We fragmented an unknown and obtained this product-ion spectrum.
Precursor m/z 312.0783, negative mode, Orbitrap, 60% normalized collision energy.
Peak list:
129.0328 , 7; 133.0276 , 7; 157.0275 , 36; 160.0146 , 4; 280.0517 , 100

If [M-H]- is correct, the neutral compound is 312.0783 + 1.0073 = 313.0856 Da.
Within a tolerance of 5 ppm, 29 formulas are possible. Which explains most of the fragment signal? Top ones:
C13H16ClF4NO -0.2 ppm, 97%
C16H12FN3O3 -2.2 ppm, 100%
C9H17F5NO3P -3.3 ppm, 100%
C10H17ClF5NO2 -3.9 ppm, 100%
Tie-break: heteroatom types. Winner C16H12FN3O3 (-2.2 ppm, RDBE 12); runner-up C9H17F5NO3P needs more element kinds.
Interpretation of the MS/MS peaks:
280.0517 C15H7FN3O2-, loss of methanol (CH4O)
157.0275 C8H3N3O-, loss of C8H8FO2
129.0328 C7H3N3-, loss of C9H8FO3
Substructure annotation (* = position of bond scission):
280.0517 *C(=O)Nc1nc2ccc(C(=O)c3ccc(F)cc3)cc2[nH]1
129.0328 *Nc1nc2ccc(*)cc2[nH]1
Pretty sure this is Flubendazole, C16H12FN3O3, SMILES COC(=O)Nc1nc2ccc(C(=O)c3ccc(F)cc3)cc2[nH]1.
Any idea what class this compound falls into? Benzene and substituted derivatives / Benzophenones
